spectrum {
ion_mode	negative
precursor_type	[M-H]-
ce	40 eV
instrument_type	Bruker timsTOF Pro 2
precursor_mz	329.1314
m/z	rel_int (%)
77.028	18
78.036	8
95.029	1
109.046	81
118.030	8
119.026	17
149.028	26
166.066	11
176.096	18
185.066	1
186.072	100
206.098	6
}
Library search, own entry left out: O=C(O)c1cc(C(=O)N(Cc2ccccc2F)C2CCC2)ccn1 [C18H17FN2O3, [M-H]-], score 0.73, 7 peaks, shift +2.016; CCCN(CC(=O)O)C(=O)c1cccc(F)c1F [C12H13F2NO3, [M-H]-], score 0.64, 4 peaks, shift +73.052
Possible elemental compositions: C10H21ClF2N6O2 (+1.3 ppm), C9H21F2N6O3P (+1.8 ppm), C18H19FN2O3 (+2.1 ppm), C12H20FN6O2P (+5.3 ppm); 58 CHNOPSFCl formulas within 10 ppm
Chemical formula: C18H19FN2O3
Major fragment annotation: 206.098 C12H13FNO-, 149.028 C8H4FNO-, 118.030 C7H4NO-, 109.046 C7H6F-, 77.028 C5H3N-
Contained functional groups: carboxylic acid, amide, benzene ring, pyridine, aryl fluoride
Which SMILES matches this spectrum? O=C(O)c1ccnc(C(=O)N(Cc2ccccc2F)CC(C)C)c1
